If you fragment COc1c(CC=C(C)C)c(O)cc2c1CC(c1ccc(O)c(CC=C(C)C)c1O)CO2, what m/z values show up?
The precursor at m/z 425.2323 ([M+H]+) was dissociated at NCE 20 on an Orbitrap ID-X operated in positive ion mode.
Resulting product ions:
# > 30 %
153.054 [C8H9O3+], 191.107 [C12H15O2+], 221.117 [C13H17O3+], 301.107 [C17H17O5+], 313.107 [C18H17O5+], 369.170 [C22H25O5+]
# 5–30 %
167.070 [C9H11O3+], 357.170 [C21H25O5+]
